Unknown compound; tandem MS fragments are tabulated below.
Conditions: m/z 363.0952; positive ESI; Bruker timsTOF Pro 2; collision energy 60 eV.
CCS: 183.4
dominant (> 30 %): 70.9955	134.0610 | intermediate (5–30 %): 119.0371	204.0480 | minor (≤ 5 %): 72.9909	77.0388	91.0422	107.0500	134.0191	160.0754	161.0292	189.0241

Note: [M+H]+ assumed; M = 363.0952 - 1.0073 = 362.0879 Da.
Taking C16H18N4O2S2 from the 132 candidates at 10 ppm (+2.2 ppm error, RDBE 10).
Can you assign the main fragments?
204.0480 C11H10NOS+, loss of C5H9N3OS
77.0388 C6H5+, loss of C10H14N4O2S2; phenyl
What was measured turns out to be COCCn1cnnc1SCc1csc(-c2cccc(OC)c2)n1, i.e. C16H18N4O2S2.
